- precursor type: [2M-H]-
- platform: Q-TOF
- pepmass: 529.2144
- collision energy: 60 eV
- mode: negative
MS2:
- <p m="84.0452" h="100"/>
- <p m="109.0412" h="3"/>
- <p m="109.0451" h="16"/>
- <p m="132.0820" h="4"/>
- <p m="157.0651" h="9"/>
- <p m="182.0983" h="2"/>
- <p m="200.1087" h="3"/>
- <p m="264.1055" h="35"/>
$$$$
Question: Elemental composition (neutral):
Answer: C14H16FNO3
Question: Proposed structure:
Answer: CC(Cc1ccccc1F)NC(=O)C1(C(=O)O)CC1
